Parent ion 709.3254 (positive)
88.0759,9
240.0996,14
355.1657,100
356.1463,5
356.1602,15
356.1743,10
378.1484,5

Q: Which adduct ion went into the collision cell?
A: [2M+H]+
Q: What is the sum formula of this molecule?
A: C20H22N2O4
Q: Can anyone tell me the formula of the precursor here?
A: C40H45N4O8+
Q: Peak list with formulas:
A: 355.1657 C20H23N2O4+; 88.0759 C4H10NO+
Q: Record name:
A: N-{4-[2-(morpholin-4-yl)-2-oxoethyl]phenyl}-2-phenoxyacetamide
Q: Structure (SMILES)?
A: O=C(COc1ccccc1)Nc1ccc(CC(=O)N2CCOCC2)cc1
Q: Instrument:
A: Bruker timsTOF Pro 2
Q: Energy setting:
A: 40 eV
Q: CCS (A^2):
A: 271.7
